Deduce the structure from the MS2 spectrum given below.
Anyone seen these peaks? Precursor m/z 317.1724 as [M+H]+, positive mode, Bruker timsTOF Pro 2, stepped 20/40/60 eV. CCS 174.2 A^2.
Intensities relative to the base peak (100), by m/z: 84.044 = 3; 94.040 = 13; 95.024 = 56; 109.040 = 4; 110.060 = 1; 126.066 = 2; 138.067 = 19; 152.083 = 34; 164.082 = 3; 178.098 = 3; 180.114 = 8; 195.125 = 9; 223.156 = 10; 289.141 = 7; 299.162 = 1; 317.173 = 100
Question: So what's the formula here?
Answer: C15H20N6O2
Question: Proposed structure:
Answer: CCOc1cc(C)nc(N2CCN(C(=O)c3cc[nH]n3)CC2)n1
